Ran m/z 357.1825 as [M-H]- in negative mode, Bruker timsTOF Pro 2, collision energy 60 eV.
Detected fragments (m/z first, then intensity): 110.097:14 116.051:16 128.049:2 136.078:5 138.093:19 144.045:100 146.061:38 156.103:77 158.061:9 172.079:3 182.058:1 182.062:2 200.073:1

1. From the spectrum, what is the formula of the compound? C20H26N2O4
2. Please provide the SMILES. C1c2ccccc2NC(=O)C1CCC(=O)N1CCCCC1CCC(=O)O
